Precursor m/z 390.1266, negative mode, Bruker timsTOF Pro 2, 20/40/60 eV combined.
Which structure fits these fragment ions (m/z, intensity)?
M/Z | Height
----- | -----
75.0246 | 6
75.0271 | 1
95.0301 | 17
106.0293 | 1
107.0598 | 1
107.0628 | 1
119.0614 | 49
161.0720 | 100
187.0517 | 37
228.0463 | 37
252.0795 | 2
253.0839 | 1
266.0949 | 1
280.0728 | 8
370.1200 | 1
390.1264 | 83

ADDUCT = [M-H]-
FORMULA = C22H18FN3O3
SMILES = O=C1CCc2ccc(NC(=O)c3cccnc3OCc3ccccc3F)cc2N1
NAME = 2-[(2-fluorophenyl)methoxy]-N-(2-oxo-1,2,3,4-tetrahydroquinolin-7-yl)pyridine-3-carboxamide
